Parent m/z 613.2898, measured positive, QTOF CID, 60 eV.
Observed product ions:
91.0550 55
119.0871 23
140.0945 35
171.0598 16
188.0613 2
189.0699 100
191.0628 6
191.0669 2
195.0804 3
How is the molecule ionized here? [2M+H]+
What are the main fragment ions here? 191.0628 C10H11N2S+, 171.0598 C7H11N2OS+, 140.0945 C7H12N2O+, 119.0871 C9H11+, 91.0550 C7H7+
Annotation, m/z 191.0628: C10H11N2S+
Give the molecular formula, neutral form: C16H22N2O2S
Unsaturation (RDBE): 7
What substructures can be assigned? benzene ring
Which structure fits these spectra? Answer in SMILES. n1nc(CS(=O)C(CC)c2ccccc2)oc1C(C)(C)C
